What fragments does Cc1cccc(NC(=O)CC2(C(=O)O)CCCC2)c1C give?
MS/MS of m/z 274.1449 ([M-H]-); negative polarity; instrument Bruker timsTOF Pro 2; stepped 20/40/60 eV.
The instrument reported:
107.051|0.076 = C7H7O-,109.066|0.189 = C7H9O-,120.082|0.904 = C8H10N-,135.045|0.068 = C8H7O2-,
153.056|0.481 = C8H9O3-,212.144|0.070 = C15H18N-,230.155|0.235 = C15H20NO-,256.134|0.653 = C16H18NO2-,
274.145|1.000 = C16H20NO3-
Collision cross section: 168.8
